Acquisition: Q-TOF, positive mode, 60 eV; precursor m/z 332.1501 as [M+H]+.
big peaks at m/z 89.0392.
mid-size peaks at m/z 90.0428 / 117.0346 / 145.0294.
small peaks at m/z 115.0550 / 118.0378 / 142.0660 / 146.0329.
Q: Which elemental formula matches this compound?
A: C18H21NO5
Q: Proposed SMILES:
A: CCCN(C(=O)c1cc2ccccc2c(=O)o1)C(C)C(=O)OCC
